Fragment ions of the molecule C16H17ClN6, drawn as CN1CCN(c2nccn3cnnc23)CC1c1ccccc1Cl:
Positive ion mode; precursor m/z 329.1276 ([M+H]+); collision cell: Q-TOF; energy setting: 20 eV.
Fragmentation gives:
[85.0760, 2][C4H9N2+] [162.0782, 100][C7H8N5+] [168.0579, 4][C9H11ClN+]
[194.0734, 8][C11H13ClN+] [272.0700, 27][C13H11ClN5+] [298.0845, 5][C15H13ClN5+]
[329.1278, 100][C16H18ClN6+]
Collision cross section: 173.9
